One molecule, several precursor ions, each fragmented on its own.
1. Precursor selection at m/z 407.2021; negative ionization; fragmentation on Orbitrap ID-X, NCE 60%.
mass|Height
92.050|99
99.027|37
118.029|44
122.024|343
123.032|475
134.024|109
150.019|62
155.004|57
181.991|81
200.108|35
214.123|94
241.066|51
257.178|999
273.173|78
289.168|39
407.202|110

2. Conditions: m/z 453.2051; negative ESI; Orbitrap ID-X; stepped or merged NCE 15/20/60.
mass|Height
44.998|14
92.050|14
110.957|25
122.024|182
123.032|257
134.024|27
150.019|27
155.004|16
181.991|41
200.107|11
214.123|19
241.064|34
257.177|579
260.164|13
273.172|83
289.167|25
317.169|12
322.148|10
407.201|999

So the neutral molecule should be 408.2094 from 407.2021 as [M-H]-, 408.2069 from 453.2051 as [M+HCOO]-.
formula: C21H32N2O4S
fragments: from the [M-H]- precursor, 257.178 C17H23NO-, 214.123 C14H16NO-, 181.991 C7H4NO3S-, 155.004 C6H5NO2S-, 92.050 C6H6N-
smiles: CCCCC1CCC(C(=O)Nc2ccc(S(=O)(=O)N3CCOCC3)cc2)CC1
